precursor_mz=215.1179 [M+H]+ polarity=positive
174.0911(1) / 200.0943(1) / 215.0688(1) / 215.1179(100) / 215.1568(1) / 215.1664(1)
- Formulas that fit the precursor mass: C13H14N2O (0.0 ppm), C5H16ClFN6 (-1.3 ppm)
- Formula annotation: C13H14N2O
- Which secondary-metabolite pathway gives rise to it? Alkaloids / Tryptophan alkaloids / Carboline alkaloids
- Resolved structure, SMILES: COc1ccc2c3c([nH]c2c1)C(C)=NCC3
- What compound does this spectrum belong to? harmaline
- Characteristic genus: Peganum
- MS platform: Orbitrap ID-X
- CE: 20% (normalized)
